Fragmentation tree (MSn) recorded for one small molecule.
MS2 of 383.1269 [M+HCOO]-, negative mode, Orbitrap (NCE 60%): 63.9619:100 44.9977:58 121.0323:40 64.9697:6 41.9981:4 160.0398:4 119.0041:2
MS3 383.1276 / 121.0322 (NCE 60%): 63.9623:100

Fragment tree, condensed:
C17H23N2O6S-, minus C13H14N2O4 gives C4H9O2S-
FORMULA	C16H22N2O4S
SMILES	CC(C)CS(=O)(=O)C1CN(C(=O)CNC(=O)c2ccccc2)C1
